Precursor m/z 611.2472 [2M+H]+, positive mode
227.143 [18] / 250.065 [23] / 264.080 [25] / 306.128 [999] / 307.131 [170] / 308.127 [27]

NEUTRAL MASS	305.1198
FORMULA	C15H19N3O2S
SMILES	CC1(C)CCc2nnc(-c3cccc(S(C)(=O)=O)c3)n2C1
INSTRUMENT	Bruker timsTOF Pro 2
COLLISION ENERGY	60 eV
CCS	236.7
